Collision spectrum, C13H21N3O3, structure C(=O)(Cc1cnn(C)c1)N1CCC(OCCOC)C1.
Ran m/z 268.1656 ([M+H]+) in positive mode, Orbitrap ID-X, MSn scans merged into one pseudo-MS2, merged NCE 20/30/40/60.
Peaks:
(70.0649,999) <C4H8N+>
(95.0601,867) <C5H7N2+>
(268.1657,822) <C13H22N3O3+>
(146.1174,597) <C7H16NO2+>
(42.0339,103) <C2H4N+>
(68.0493,68) <C4H6N+>
(54.0338,68) <C3H4N+>
(192.1131,58) <C10H14N3O+>
(123.0551,52) <C6H7N2O+>
